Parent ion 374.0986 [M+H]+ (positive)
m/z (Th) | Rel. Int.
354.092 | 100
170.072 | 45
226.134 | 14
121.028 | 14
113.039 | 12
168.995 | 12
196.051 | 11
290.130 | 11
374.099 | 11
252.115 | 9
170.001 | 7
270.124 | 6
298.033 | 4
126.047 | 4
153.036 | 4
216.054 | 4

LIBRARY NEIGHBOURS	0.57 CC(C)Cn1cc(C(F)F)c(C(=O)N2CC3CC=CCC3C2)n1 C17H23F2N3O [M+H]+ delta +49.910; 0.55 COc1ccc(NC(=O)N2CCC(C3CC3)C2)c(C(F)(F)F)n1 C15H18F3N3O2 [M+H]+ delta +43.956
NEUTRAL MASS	373.0908
CANDIDATE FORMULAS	C15H17F2N3O4S (+1.4 ppm), C14H19ClF3NO5 (+2.5 ppm), C13H14F3N7OS (-5.2 ppm), C13H21ClFNO8 (-7.1 ppm), C16H16ClN7S (+9.9 ppm); 128 CHNOPSFCl formulas within 10 ppm
FORMULA	C15H17F2N3O4S
SMILES	c1cc(C(=O)O)cc(S(=O)(=O)Nc2cn(CC(C)C)nc2C(F)F)c1
INSTRUMENT	Bruker timsTOF Pro 2
COLLISION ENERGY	stepped 20/40/60 eV
CCS	257.3
